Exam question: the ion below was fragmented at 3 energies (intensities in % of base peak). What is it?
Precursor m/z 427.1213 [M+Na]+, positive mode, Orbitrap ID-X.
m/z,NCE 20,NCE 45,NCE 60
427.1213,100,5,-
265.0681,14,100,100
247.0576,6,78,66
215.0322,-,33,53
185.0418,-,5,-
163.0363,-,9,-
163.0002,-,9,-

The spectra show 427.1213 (C17H24NaO11+) as the strongest signal at low energy, with 265.0681 (C11H14NaO6+) taking its place at high energy.
Question: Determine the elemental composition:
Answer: C17H24O11
Question: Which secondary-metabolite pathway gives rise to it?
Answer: Terpenoids; Monoterpenoids
Question: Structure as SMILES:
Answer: COC(=O)C1=COC(OC2OC(CO)C(O)C(O)C2O)C2C(C)CC(=O)C12O
Question: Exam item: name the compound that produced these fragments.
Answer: Hastatoside
